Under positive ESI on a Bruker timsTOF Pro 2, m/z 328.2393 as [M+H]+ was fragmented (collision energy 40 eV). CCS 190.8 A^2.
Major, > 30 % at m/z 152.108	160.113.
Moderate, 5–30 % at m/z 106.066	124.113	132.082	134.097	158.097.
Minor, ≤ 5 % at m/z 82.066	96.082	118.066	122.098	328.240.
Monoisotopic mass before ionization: 327.2311. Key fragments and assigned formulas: 160.113 C11H14N+, 158.097 C11H12N+, 152.108 C9H14NO+, 134.097 C9H12N+, 124.113 C8H14N+. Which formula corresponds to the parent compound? C20H29N3O. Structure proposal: O=C(NC1CCN(c2ccccc2)CC1)C1CCN(C2CC2)CC1.
